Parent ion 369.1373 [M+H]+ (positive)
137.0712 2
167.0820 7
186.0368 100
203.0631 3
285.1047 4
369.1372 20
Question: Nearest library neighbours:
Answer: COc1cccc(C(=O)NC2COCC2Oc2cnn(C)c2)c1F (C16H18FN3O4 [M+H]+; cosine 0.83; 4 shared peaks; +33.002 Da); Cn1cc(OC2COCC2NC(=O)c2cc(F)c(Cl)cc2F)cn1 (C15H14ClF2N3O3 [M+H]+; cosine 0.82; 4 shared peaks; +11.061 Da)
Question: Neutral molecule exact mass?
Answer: 368.1296
Question: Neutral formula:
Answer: C16H18F2N4O4
Question: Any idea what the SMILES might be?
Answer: Cc1noc(C2(NC(=O)c3ccc(OCC(F)F)nc3)CCOCC2)n1
Question: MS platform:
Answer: Bruker timsTOF Pro 2
Question: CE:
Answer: 20 eV
Question: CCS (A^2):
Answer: 187.9
